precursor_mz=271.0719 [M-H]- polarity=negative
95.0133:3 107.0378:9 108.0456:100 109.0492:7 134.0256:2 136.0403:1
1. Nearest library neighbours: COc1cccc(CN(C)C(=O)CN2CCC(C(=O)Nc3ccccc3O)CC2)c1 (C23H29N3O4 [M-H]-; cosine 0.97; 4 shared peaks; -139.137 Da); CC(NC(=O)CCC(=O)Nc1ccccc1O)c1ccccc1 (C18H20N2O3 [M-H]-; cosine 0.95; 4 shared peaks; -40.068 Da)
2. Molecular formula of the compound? C14H12N2O4
3. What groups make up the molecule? amide; benzene ring; pyridine
4. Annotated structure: Cc1cc(=O)[nH]cc1C(=O)Nc1ccc2c(c1)OCO2
5. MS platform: Bruker timsTOF Pro 2
6. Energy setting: 40 eV
7. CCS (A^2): 167.0
